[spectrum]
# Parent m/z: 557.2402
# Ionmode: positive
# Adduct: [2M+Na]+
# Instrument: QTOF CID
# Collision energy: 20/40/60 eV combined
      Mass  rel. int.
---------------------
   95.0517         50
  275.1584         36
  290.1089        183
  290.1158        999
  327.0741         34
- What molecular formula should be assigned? C17H17NO2
- Proposed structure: c1ccc(NC(=O)C2Cc3ccccc32)c(OCC)c1
- Name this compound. N-(2-ethoxyphenyl)bicyclo[4.2.0]octa-1,3,5-triene-7-carboxamide
